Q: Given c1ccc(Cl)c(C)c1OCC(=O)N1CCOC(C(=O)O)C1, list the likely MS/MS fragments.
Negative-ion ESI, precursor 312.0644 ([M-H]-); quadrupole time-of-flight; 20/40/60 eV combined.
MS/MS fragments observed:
mz,intensity,formula
130.051,22,C5H8NO3-
141.011,75,C7H6ClO-
166.043,4,C9H9ClN-
224.048,3,C11H11ClNO2-
268.075,7,C13H15ClNO3-
312.065,100,C14H15ClNO5-
CCS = 170.8
